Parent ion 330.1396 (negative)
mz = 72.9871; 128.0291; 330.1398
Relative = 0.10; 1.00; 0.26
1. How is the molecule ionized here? [M-H]-
2. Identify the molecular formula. C16H21N5OS
3. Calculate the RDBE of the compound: 9
4. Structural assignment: CCc1nnc(NC(=O)NC2CCN(C)C2c2ccccc2)s1
5. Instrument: Bruker timsTOF Pro 2
6. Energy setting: 20/40/60 eV combined
7. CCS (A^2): 186.7
